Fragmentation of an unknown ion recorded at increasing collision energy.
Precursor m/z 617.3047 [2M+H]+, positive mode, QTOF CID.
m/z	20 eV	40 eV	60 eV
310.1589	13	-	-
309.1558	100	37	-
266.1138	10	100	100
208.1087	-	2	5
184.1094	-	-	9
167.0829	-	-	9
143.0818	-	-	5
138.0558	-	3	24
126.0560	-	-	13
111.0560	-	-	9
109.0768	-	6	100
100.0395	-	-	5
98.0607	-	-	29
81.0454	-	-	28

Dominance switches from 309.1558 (C14H21N4O4+) to 109.0768 (C6H9N2+) across the collision energy range.
1. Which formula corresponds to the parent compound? C14H20N4O4
2. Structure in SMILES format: CCc1noc(COC2CN(C(=O)C3CC(=O)N(C)C3)C2)n1
3. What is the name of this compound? 4-{3-[(3-ethyl-1,2,4-oxadiazol-5-yl)methoxy]azetidine-1-carbonyl}-1-methylpyrrolidin-2-one
